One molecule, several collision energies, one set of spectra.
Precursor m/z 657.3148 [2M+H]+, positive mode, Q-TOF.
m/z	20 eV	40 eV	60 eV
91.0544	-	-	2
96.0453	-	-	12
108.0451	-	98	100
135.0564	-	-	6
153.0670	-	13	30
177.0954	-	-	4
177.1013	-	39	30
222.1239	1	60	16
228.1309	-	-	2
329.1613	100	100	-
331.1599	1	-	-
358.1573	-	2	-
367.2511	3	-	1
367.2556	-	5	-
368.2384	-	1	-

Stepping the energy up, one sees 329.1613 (C17H21N4O3+) lose its lead to 108.0451 (C6H6NO+).
Fragments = 329.1613 C17H21N4O3+, 222.1239 C11H16N3O2+, 177.1013 C10H13N2O+, 153.0670 C7H9N2O2+, 108.0451 C6H6NO+, 96.0453 C5H6NO+
Formula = C17H20N4O3
Smiles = CNC(=O)c1cc(OC2CCN(C(=O)c3cc[nH]c3C)C2)ccn1
